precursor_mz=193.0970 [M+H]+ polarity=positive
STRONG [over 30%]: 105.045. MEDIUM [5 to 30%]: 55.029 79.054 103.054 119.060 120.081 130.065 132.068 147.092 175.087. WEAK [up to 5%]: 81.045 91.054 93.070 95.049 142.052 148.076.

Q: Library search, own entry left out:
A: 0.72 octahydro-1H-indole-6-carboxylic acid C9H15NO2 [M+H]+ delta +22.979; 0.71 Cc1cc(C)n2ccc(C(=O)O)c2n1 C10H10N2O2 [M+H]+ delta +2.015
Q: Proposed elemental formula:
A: C10H12N2O2
Q: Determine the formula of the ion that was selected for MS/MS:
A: C10H13N2O2+
Q: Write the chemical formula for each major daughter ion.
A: 175.087 C10H11N2O+; 147.092 C9H11N2+; 130.065 C9H8N+; 119.060 C7H7N2+; 105.045 C6H5N2+
Q: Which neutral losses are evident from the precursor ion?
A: H2O (water) to 175.087; CH2O2 (formic acid (or H2O + CO)) to 147.092
Q: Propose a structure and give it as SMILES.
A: Nc1nc2c(cc1C(=O)O)CCCC2
Q: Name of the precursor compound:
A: 2-amino-5,6,7,8-tetrahydroquinoline-3-carboxylic acid
Q: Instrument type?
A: Orbitrap ID-X
Q: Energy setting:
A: NCE 60%
